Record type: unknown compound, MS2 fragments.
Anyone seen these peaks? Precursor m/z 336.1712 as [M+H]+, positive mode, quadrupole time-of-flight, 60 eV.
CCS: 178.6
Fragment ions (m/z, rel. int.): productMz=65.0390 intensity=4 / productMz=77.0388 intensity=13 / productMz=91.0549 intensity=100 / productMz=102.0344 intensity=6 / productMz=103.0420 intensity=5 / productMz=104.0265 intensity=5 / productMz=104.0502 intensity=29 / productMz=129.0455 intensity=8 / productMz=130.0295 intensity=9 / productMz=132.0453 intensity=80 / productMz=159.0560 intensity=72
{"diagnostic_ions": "91.0549 = benzyl/tropylium, 77.0388 = phenyl", "formula": "C20H21N3O2", "smiles": "CC(C)N(Cc1ccccc1)C(=O)Cn1ncc2ccccc2c1=O"}
